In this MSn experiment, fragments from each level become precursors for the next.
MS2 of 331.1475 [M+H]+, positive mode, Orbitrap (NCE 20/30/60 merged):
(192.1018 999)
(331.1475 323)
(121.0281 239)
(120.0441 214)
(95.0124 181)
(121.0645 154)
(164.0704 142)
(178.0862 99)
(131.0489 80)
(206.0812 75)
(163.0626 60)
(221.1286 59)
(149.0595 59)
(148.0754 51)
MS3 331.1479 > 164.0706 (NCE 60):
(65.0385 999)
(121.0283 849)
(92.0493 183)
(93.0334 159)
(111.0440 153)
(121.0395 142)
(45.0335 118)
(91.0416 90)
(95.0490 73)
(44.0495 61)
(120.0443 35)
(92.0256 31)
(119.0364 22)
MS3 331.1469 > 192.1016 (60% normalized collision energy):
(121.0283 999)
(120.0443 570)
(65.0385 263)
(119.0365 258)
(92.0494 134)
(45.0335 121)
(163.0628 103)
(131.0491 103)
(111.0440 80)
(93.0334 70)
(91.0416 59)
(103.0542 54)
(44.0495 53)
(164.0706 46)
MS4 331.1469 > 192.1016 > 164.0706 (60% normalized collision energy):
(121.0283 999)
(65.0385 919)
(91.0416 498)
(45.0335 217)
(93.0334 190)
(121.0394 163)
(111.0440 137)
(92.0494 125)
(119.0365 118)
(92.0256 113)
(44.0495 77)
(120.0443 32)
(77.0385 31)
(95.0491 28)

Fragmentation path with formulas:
C18H23N2O2S+ -(C9H13NS)-> C9H10NO2+
C18H23N2O2S+ -(C7H9NS)-> C11H14NO2+ -(C2H4)-> C9H10NO2+
formula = C18H22N2O2S
smiles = CCOc1ccccc1C(=O)NCCN1CCc2sccc2C1
